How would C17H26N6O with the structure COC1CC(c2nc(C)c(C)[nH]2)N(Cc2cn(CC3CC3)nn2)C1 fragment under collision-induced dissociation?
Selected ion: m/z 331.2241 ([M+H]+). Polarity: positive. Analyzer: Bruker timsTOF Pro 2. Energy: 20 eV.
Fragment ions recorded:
MAJOR	235.156 331.225
MODERATE	97.077 203.130
MINOR	147.092
CCS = 183.5
